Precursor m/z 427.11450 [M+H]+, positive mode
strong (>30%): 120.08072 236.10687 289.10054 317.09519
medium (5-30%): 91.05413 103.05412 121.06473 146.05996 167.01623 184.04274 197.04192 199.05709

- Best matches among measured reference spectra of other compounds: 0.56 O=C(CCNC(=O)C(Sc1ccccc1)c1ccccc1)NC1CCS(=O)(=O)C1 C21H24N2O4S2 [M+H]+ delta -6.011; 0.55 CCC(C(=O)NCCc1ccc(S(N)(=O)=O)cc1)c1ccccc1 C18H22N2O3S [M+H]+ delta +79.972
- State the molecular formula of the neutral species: C22H22N2O3S2
- What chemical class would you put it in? Benzenesulfonamides
- Connectivity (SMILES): NS(=O)(=O)c1ccc(CCNC(=O)C(Sc2ccccc2)c2ccccc2)cc1
- Instrument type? Orbitrap ID-X, MSn scans merged into one pseudo-MS2
- Which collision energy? merged NCE 20/30/40/60
